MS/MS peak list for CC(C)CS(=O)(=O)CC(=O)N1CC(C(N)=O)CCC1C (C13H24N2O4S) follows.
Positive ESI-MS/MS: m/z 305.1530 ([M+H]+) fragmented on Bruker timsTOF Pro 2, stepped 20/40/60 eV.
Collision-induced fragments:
ProductMz | rel. int. | Ion
----- | ----- | -----
79.0547 | 96 | C6H7+
81.0703 | 224 | C6H9+
96.0814 | 52 | C6H10N+
98.0967 | 421 | C6H12N+
108.0813 | 150 | C7H10N+
109.0652 | 93 | C7H9O+
125.1080 | 269 | C7H13N2+
126.0917 | 1000 | C7H12NO+
141.1028 | 44 | C7H13N2O+
143.1181 | 77 | C7H15N2O+
166.0870 | 514 | C9H12NO2+
206.0848 | 34 | C8H16NO3S+
260.1322 | 244 | C12H22NO3S+
288.1269 | 422 | C13H22NO4S+
290.1242 | 39 | 
305.1535 | 283 | C13H25N2O4S+
CCS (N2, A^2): 167.6
